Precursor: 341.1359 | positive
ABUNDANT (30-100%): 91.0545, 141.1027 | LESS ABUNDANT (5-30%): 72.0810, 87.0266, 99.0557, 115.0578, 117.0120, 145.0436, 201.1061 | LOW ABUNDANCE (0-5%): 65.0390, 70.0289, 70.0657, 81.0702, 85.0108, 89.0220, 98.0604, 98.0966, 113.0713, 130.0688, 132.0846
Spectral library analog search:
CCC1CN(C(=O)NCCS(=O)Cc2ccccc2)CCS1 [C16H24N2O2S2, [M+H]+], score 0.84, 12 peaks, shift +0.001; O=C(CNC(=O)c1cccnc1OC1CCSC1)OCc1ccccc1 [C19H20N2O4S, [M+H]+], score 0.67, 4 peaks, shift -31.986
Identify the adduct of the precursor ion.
[M+H]+
Formula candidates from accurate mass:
C16H21F5S (+0.6 ppm), C16H24N2O2S2 (+2.1 ppm), C13H20ClF3N4O (+2.5 ppm); 67 CHNOPSFCl formulas within 10 ppm
Formula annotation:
C16H24N2O2S2
Top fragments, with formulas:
201.1061 C9H17N2OS+, 145.0436 C5H9N2OS+, 141.1027 C7H13N2O+, 117.0120 C3H5N2OS+, 99.0557 C4H7N2O+, 91.0545 C7H7+, 87.0266 C4H7S+, 72.0810 C4H10N+
List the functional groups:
urea, thioether, benzene ring
State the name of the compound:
2,2-dimethyl-N-(2-phenylmethanesulfinylethyl)thiomorpholine-4-carboxamide
Molecular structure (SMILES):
CC1(C)CN(C(=O)NCCS(=O)Cc2ccccc2)CCS1
Instrument:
Bruker timsTOF Pro 2
Energy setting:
60 eV
CCS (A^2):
180.3
